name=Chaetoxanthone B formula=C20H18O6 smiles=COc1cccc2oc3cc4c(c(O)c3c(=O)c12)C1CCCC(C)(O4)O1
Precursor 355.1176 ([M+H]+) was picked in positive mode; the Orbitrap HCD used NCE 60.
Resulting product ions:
M/Z | Height
:-: | :-:
43.018 | 2
71.049 | 2
226.063 | 4
228.042 | 4
244.037 | 2
251.070 | 2
253.050 | 12
254.058 | 12
256.037 | 16
269.045 | 5
269.081 | 6
271.060 | 22
281.045 | 28
282.053 | 100
297.076 | 14
